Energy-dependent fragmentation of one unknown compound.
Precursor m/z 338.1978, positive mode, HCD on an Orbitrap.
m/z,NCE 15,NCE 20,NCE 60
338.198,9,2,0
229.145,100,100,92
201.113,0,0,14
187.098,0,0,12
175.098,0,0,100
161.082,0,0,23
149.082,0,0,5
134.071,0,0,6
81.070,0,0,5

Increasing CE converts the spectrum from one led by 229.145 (C13H17N4+) to one led by 175.098 (C9H11N4+).
Question: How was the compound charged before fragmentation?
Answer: [M+H]+
Question: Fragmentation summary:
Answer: 229.145 C13H17N4+; 201.113 C11H13N4+; 187.098 C10H11N4+; 175.098 C9H11N4+; 161.082 C8H9N4+
Question: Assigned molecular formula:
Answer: C19H23N5O
Question: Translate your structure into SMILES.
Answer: Cc1cccc(OCC2CCCN(c3nc4cccnc4n3C)C2)n1
